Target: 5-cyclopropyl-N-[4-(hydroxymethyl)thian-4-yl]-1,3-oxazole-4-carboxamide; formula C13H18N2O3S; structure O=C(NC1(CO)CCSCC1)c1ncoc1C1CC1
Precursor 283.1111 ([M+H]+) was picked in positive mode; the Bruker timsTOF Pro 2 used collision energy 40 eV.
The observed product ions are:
- 136.0398 [999] = C7H6NO2+
- 108.0453 [469] = C6H6NO+
- 80.0505 [106] = C5H6N+
- 113.0427 [101] = C6H9S+
- 79.0552 [96] = C6H7+
- 85.0117 [73] = C4H5S+
- 131.0529 [64] = C6H11OS+
- 77.0399 [58]
- 153.0673 [28] = C7H9N2O2+
- 101.0429 [21] = C5H9S+
